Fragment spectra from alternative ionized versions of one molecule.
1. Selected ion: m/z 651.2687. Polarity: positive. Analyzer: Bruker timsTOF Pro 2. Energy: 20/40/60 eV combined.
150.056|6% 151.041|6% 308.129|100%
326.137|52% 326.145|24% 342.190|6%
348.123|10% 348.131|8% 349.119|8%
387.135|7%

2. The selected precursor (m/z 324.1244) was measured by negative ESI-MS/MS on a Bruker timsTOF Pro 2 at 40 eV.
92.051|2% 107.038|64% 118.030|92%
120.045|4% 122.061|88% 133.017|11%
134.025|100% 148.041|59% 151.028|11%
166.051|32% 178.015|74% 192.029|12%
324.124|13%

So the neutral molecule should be 325.1307 from 651.2687 as [2M+H]+; 325.1317 from 324.1244 as [M-H]-.
Formula: C19H19NO4
Fragments: from the [M-H]- precursor, 178.015 C8H4NO4-; 134.025 C7H4NO2-; 122.061 C7H8NO-; 118.030 C7H4NO-; 107.038 C6H5NO-
Smiles: c1ccc2c(c1)C(C(=O)Nc1ccc(C(=O)O)c(OC)c1)CCC2
Name: 2-methoxy-4-(1,2,3,4-tetrahydronaphthalene-1-amido)benzoic acid
